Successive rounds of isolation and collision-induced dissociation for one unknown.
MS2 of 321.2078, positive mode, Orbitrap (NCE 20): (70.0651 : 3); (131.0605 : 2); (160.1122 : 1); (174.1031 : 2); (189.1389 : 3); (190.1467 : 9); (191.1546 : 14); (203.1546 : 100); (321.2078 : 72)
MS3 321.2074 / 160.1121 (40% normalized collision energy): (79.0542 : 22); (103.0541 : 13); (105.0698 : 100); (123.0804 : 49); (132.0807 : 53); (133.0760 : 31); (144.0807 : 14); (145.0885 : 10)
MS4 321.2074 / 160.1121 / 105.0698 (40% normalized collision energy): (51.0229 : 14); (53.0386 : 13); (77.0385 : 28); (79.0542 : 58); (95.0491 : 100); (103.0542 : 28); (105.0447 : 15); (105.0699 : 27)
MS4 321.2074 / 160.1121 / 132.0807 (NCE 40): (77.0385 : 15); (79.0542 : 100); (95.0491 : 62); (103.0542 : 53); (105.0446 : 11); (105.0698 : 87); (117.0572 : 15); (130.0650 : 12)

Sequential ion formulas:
C20H25N4+, minus C9H11N3 gives C11H14N+, minus C3H5N gives C8H9+
C20H25N4+, minus C9H11N3 gives C11H14N+, minus C2H4 gives C9H10N+
{"adduct": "[M+H]+", "formula": "C20H24N4", "smiles": "Cc1ccc(N2CCN(Cc3nc4ccccc4[nH]3)CC2)cc1C"}
